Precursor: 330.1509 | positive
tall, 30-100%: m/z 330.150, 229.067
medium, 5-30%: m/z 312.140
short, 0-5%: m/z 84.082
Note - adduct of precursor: [M+H]+
Elemental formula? C19H20FNO3
Exercise: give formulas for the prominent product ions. 312.140 C19H19FNO2+; 229.067 C14H10FO2+
What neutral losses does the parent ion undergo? H2O (water) to 312.140
Structure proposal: COc1ccc(-c2ccc(C(=O)N3CCCC(O)C3)c(F)c2)cc1
Name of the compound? 1-{3-fluoro-4'-methoxy-[1,1'-biphenyl]-4-carbonyl}piperidin-3-ol
Which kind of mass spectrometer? Bruker timsTOF Pro 2
Energy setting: 20 eV
Collision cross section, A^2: 180.9
